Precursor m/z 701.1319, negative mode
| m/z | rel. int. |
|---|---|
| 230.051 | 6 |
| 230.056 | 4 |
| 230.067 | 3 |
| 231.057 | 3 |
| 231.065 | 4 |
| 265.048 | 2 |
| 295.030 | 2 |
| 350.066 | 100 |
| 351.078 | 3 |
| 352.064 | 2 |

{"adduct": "[2M-H]-", "formula": "C15H17N3O3S2", "groups": "amide, sulfonamide, benzene ring, thiazole", "smiles": "Cc1nc(NC(=O)c2cccc(S(=O)(=O)NC3CC3)c2)sc1C", "name": "3-(cyclopropylsulfamoyl)-N-(4,5-dimethyl-1,3-thiazol-2-yl)benzamide", "instrument": "Bruker timsTOF Pro 2", "collision_energy": "40 eV", "ccs": "243.7"}
